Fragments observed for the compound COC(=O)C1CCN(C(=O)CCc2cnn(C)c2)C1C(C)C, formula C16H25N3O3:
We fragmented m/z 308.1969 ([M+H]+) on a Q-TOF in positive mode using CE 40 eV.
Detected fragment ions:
- big peaks (over 30%): 95.061 [C5H7N2+], 101.060 [C5H9O2+], 140.108 [C8H14NO+]
- mid-size peaks (5 to 30%): 86.060 [C4H8NO+], 98.061 [C5H8NO+], 137.072 [C7H9N2O+], 155.107 [C9H15O2+], 172.134 [C9H18NO2+]
- small peaks (up to 5%): 109.076 [C6H9N2+], 112.113 [C7H14N+], 127.076 [C7H11O2+]
